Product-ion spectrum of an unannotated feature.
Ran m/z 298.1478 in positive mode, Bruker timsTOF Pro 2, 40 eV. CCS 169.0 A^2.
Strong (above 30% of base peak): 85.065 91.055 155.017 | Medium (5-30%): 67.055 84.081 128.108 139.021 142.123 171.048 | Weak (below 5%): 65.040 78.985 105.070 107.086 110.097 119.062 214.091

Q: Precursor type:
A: [M+H]+
Q: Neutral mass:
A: 297.1399
Q: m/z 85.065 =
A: C5H9O+
Q: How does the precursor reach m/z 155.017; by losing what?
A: C8H17NO
Q: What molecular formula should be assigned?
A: C15H23NO3S
Q: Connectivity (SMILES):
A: c1cc(S(=O)(=O)CC(C)NC2CCCOC2)ccc1C
Q: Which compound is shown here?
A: N-[1-(4-methylbenzenesulfonyl)propan-2-yl]oxan-3-amine
